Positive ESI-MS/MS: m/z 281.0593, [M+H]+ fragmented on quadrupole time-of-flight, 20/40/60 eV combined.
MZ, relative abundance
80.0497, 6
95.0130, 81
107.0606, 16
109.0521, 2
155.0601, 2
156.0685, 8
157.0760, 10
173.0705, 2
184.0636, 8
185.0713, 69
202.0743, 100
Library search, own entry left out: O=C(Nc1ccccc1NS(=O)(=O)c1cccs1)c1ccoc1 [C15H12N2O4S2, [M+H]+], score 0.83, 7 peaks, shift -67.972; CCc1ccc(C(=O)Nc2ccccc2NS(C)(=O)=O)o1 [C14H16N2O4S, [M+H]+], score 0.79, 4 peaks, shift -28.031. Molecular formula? C12H12N2O4S. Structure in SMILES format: CS(=O)(=O)Nc1ccccc1NC(=O)c1ccco1. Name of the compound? N-(2-methanesulfonamidophenyl)furan-2-carboxamide.
